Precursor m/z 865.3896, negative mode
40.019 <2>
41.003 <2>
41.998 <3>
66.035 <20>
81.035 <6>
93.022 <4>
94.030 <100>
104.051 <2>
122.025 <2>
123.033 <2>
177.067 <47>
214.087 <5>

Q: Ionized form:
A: [M-H]-
Q: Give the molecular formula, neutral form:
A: C45H54N8O10
Q: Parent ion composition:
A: C45H53N8O10-
Q: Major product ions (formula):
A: 94.030 C5H4NO-, 93.022 C5H3NO-, 66.035 C4H4N-, 41.998 CNO-
Q: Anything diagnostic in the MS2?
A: 41.998 = cyanate
Q: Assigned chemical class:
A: Organic acids and derivatives > Peptidomimetics > Depsipeptides
Q: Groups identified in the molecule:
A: lactone; amide; lactam; ketone; aniline nitrogen; benzene ring; pyridine
Q: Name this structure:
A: Pristinamycin IA
Q: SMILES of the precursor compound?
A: CCC1NC(=O)C(NC(=O)c2ncccc2O)C(C)OC(=O)C(c2ccccc2)NC(=O)C2CC(=O)CCN2C(=O)C(Cc2ccc(N(C)C)cc2)N(C)C(=O)C2CCCN2C1=O
Q: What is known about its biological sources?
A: Streptomyces pristinaespiralis, Streptomyces virginiae
Q: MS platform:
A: Orbitrap ID-X, MSn scans merged into one pseudo-MS2
Q: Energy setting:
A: NCE 20/30/40/60 merged
